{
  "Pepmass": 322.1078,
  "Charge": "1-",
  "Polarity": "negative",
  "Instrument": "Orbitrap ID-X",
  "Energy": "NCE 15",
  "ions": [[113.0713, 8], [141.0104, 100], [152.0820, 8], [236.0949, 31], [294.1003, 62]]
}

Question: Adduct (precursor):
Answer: [M-H]-
Question: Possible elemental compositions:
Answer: C14H18ClN5O2 (+0.5 ppm), C9H15F2N7O4 (-0.9 ppm), C8H19F2N3O8 (+3.3 ppm); 27 CHNOPSFCl formulas within 5 ppm
Question: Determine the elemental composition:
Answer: C14H18ClN5O2
Question: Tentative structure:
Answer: CCCCn1nnc(NC(=O)COc2ccc(Cl)cc2C)n1
Question: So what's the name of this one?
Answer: N-(2-butyl-2H-tetrazol-5-yl)-2-(4-chloro-2-methylphenoxy)acetamide
